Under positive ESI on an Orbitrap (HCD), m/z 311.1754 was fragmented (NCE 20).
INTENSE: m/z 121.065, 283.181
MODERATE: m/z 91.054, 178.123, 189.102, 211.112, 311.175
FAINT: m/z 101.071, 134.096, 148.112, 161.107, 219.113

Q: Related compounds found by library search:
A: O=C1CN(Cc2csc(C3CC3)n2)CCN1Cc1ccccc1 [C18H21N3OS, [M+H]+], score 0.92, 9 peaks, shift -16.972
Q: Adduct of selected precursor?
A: [M+H]+
Q: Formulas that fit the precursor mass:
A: C19H22N2O2 (0.0 ppm), C12H22N8S (-2.2 ppm), C14H23ClN6 (+2.7 ppm), C16H23FN2O3 (-3.7 ppm); 13 CHNOPSFCl formulas within 5 ppm
Q: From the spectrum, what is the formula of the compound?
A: C19H22N2O2
Q: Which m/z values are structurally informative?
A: 91.054 = benzyl/tropylium
Q: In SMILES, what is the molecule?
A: COc1cccc(CN2CCN(Cc3ccccc3)C(=O)C2)c1
